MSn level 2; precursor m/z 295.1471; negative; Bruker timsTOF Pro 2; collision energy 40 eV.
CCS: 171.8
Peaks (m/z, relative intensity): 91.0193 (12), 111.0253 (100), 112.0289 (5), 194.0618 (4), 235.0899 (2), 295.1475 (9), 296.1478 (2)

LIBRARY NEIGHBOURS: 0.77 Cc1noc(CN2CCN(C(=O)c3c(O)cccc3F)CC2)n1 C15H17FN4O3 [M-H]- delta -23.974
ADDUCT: [M-H]-
FORMULA: C15H21FN2O3
SMILES: COCCN1CCC(CNC(=O)c2cc(F)ccc2O)C1
